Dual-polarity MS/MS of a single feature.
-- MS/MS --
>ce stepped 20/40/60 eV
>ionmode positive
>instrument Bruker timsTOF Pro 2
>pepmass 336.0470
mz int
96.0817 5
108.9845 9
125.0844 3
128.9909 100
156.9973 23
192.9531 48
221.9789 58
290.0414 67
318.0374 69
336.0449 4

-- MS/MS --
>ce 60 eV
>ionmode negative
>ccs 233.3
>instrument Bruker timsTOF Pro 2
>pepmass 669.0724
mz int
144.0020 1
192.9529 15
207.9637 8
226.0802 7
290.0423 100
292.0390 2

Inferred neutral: 335.0397 from 336.0470 as [M+H]+, 335.0398 from 669.0724 as [2M-H]-
1. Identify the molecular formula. C13H15ClFNO4S
2. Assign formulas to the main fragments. from the [M+H]+ precursor, 318.0374 C13H14ClFNO3S+; 290.0414 C12H14ClFNO2S+; 221.9789 C7H6ClFNO2S+; 192.9531 C6H3ClFO2S+; 128.9909 C6H3ClF+
3. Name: 1-(3-chloro-5-fluorobenzenesulfonyl)-2-ethylpyrrolidine-3-carboxylic acid
4. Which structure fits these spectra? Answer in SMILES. c1c(F)cc(S(=O)(=O)N2CCC(C(=O)O)C2CC)cc1Cl
